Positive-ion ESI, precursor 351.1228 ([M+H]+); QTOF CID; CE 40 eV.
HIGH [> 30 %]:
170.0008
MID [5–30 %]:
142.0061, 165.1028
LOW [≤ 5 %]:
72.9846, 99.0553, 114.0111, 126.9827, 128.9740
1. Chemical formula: C16H19ClN4O3
2. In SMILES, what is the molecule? COc1ncc(C(=O)NC2CCC(Cc3nnc(C)o3)C2)cc1Cl
